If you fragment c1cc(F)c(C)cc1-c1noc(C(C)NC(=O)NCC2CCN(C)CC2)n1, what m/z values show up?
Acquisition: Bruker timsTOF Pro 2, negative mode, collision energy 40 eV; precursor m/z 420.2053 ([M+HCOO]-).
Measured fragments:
above 30% of base peak | 85.040, 196.146
5-30% | 203.064
